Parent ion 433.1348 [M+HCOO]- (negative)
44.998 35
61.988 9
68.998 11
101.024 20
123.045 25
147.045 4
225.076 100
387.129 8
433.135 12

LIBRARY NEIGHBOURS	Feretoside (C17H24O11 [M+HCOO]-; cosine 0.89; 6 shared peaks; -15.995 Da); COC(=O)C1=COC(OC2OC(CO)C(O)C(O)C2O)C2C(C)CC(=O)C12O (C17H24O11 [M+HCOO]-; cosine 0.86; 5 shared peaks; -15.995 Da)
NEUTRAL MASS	388.1369
FORMULA	C17H24O10
FRAGMENTS	225.076 C11H13O5-, 123.045 C7H7O2-, 101.024 C4H5O3-, 68.998 C3HO2-, 44.998 CHO2-
CLASS	Prenol lipids / Terpene glycosides
NP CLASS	Terpenoids > Monoterpenoids
SMILES	COC(=O)C1=COC(OC2OC(CO)C(O)C(O)C2O)C2C(CO)=CCC12
NAME	Geniposide
INSTRUMENT	Orbitrap ID-X
COLLISION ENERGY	stepped or merged NCE 15/20/60
